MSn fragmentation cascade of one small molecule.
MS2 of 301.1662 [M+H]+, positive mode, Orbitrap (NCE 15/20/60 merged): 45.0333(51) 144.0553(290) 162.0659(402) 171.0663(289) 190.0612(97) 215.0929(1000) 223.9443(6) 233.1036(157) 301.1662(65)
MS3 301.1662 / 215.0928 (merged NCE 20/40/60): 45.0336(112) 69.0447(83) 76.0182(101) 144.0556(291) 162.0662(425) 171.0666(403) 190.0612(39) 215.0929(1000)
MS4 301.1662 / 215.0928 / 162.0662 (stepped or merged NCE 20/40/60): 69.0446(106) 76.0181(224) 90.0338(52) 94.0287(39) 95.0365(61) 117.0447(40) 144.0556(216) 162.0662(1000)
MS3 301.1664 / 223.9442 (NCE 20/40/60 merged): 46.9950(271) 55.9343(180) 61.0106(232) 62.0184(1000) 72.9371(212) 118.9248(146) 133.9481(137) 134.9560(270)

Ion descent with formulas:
C16H21N4O2+, minus C5H10O gives C11H11N4O+, minus C3H3N gives C8H8N3O+
Identify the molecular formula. C16H20N4O2. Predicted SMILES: CCC1(C)COCCN1C(=O)c1cc(-n2cccn2)ccn1.
